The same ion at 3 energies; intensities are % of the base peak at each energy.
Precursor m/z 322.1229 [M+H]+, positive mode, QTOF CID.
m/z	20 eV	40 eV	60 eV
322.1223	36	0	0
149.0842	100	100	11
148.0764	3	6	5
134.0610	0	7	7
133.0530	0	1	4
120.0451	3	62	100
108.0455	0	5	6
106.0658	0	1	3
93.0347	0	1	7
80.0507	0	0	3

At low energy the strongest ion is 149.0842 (C9H11NO+), but at high energy 120.0451 (C7H6NO+) outgrows it.
{"fragments": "149.0842 C9H11NO+, 120.0451 C7H6NO+", "formula": "C15H19N3O3S", "name": "2-methyl-4-{[2-(propan-2-yl)-1H-imidazol-4-yl]sulfonyl}-3,4-dihydro-2H-1,4-benzoxazine", "smiles": "CC1CN(S(=O)(=O)c2c[nH]c(C(C)C)n2)c2ccccc2O1"}
